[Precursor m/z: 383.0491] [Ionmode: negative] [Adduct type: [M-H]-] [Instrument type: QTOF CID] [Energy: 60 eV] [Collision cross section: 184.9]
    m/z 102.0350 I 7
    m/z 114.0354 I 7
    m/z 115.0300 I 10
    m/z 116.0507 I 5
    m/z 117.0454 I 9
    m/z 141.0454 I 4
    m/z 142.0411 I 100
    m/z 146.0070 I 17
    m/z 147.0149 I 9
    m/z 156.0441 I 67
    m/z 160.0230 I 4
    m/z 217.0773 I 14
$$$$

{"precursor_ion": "C17H12ClN6OS-", "formula": "C17H13ClN6OS", "smiles": "c1ccc2nc(SCC(=O)NCc3ccccc3Cl)n3nnnc3c2c1", "name": "N-[(2-chlorophenyl)methyl]-2-{[1,2,3,4]tetrazolo[1,5-c]quinazolin-5-ylsulfanyl}acetamide"}
